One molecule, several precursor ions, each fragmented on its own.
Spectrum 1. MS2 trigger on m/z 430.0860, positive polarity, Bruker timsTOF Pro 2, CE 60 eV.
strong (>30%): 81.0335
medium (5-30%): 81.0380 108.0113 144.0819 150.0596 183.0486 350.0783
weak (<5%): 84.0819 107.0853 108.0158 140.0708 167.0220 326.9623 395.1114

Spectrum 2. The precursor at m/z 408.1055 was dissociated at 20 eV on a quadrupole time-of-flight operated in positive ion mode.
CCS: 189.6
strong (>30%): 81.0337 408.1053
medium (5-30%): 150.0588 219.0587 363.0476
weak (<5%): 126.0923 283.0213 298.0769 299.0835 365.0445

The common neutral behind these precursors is 407.0968 from 430.0860 as [M+Na]+; 407.0982 from 408.1055 as [M+H]+.
{"formula": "C18H21N3O4S2", "fragments": "from the [M+Na]+ precursor, 167.0220 C8H4N2NaO+; 150.0596 C5H12NO2S+; 108.0113 C2H6NO2S+; 81.0335 C5H5O+", "name": "3-({3-[(furan-2-yl)methyl]-4-oxo-3,4-dihydroquinazolin-2-yl}sulfanyl)-N,N-dimethylpropane-1-sulfonamide", "smiles": "CN(C)S(=O)(=O)CCCSc1nc2ccccc2c(=O)n1Cc1ccco1"}
